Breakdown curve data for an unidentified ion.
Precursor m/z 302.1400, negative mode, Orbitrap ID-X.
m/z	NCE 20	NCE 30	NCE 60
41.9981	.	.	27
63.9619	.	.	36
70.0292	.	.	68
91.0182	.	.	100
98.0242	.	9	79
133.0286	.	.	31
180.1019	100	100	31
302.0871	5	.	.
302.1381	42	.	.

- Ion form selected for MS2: [M-H]-
- Annotate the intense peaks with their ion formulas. 98.0242 C4H4NO2-; 70.0292 C3H4NO-; 41.9981 CNO-
- Which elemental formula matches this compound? C17H21NO4
- Please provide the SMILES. CC(O)(CNC(=O)C1CC=CCC1)c1ccc2c(c1)OCO2
